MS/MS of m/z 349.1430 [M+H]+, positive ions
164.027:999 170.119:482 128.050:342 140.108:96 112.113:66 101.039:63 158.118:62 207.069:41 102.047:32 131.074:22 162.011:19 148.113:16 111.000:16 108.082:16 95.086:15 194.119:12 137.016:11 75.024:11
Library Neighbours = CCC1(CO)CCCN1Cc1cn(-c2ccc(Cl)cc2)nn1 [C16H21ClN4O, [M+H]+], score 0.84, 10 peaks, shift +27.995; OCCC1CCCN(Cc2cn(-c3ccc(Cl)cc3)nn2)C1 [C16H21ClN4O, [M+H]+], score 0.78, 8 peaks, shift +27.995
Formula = C17H21ClN4O2
Fragments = 170.119 C9H16NO2+, 158.118 C8H16NO2+, 140.108 C8H14NO+, 112.113 C7H14N+
Rdbe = 9
Name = rac-(2R,3R,6S)-1-{[1-(4-chlorophenyl)-1H-1,2,3-triazol-4-yl]methyl}-2,6-dimethylpiperidine-3-carboxylic acid
Smiles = CC1CCC(C(=O)O)C(C)N1Cc1cn(-c2ccc(Cl)cc2)nn1
Instrument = Bruker timsTOF Pro 2
Collision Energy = 40 eV
Ccs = 185.5
